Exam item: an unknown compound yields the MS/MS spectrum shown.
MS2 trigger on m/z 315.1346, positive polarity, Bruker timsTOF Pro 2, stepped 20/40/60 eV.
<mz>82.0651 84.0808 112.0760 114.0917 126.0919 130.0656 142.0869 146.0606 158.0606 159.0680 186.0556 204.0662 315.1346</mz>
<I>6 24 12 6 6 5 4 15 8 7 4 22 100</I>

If [M+H]+ is correct, the neutral compound is 315.1346 - 1.0073 = 314.1273 Da.
48 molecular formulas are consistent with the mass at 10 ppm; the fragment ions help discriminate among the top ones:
C8H20FN6O4P +1.8 ppm, 100%
C17H18N2O4 +2.1 ppm, 100%
C11H19N6O3P +5.4 ppm, 97%
C10H15FN8O3 +7.0 ppm, 100%
Parsimony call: C17H18N2O4 (+2.1 ppm, RDBE 10) beats C10H15FN8O3, which covers the fragments equally but needs more heteroatom kinds.
Explained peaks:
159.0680 C10H9NO+, loss of C7H10NO3
158.0606 C10H8NO+, loss of C7H11NO3
146.0606 C9H8NO+, loss of C8H11NO3
126.0919 C7H12NO+, loss of C10H7NO3
112.0760 C6H10NO+, loss of C11H9NO3
84.0808 C5H10N+, loss of C12H9NO4; tetrahydropyridinium (piperidine type)
82.0651 C5H8N+, loss of C12H11NO4
Assign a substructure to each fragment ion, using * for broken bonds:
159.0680 *Cn1ccc(=O)c2ccccc21
158.0606 *Cn1ccc(=O)c2ccccc21
146.0606 *n1ccc(=O)c2ccccc21
126.0919 *CC(=O)N1CCCCC1*
Taken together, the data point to (2R)-1-[2-(4-oxo-1,4-dihydroquinolin-1-yl)acetyl]piperidine-2-carboxylic acid (C17H18N2O4; O=C(O)C1CCCCN1C(=O)Cn1ccc(=O)c2ccccc21).
